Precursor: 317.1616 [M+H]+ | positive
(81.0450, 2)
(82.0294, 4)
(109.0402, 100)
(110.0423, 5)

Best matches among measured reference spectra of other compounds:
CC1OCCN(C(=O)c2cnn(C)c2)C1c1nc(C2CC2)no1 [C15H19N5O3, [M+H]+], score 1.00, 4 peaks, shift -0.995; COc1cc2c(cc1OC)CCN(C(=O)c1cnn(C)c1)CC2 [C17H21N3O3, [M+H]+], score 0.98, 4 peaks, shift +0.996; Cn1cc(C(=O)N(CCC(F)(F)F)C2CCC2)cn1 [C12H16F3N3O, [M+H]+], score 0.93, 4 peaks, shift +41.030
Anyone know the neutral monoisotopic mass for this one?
316.1535
Formula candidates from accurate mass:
C13H21FN4O4 (-1.1 ppm), C16H20N4O3 (+2.5 ppm), C16H28O2S2 (+4.0 ppm), C10H25ClN4O5 (+9.4 ppm); 36 CHNOPSFCl formulas within 10 ppm
Formula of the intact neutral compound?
C16H20N4O3
Determine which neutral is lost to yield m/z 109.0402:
C11H16N2O2
What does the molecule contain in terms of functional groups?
amide, benzene ring, pyrazole
Canonical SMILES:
CC(C)NC(=O)COc1ccc(NC(=O)c2cnn(C)c2)cc1
MS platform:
Bruker timsTOF Pro 2
Which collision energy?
60 eV
CCS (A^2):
185.0
